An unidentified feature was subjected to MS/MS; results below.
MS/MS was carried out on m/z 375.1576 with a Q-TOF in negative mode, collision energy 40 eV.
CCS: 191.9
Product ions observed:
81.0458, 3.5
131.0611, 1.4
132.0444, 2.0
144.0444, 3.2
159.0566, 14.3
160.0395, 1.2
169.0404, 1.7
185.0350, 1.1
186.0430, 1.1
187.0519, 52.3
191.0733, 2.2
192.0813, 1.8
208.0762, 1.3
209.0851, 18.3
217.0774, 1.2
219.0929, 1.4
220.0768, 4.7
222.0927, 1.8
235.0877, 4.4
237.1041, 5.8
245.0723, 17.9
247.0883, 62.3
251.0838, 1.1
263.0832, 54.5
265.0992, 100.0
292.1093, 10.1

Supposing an [M-H]- ion, M works out to 375.1576 + 1.0073 = 376.1649 Da.
Exam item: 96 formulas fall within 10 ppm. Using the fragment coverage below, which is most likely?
C11H22FN10O2P 0.0 ppm, 100%
C20H20N6O2 +0.3 ppm, 100%
C12H22ClFN10O -0.5 ppm, 99%
C17H24ClF3N4 +1.9 ppm, 94%
C15H21ClN10 +2.5 ppm, 100%
While C20H20N6O2 and C15H21ClN10 explain an equal share of the peaks, the assignment goes to C20H20N6O2 (+0.3 ppm, RDBE 14).
Main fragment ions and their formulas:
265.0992 C16H13N2O2-, loss of C4H6N4
247.0883 C16H11N2O-, loss of C4H8N4O
237.1041 C15H13N2O-, loss of C5H6N4O
235.0877 C15H11N2O-, loss of C5H8N4O
220.0768 C15H10NO-, loss of C5H9N5O
187.0519 C10H7N2O2-, loss of C10H12N4
159.0566 C9H7N2O-, loss of C11H12N4O
144.0444 C9H6NO-, loss of C11H13N5O
Product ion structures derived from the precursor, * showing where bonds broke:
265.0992 *CNC(=O)c1ccc(C)c(NC(=O)c2ccccc2)c1
187.0519 *CNC(=O)c1ccc(C)c(NC(*)=O)c1
159.0566 *CNC(=O)c1ccc(C)c(N*)c1
144.0444 *CNC(=O)c1ccc(C)c(*)c1
The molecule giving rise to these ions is Cc1ccc(C(=O)NCc2nnnn2C2CC2)cc1NC(=O)c1ccccc1 (C20H20N6O2).
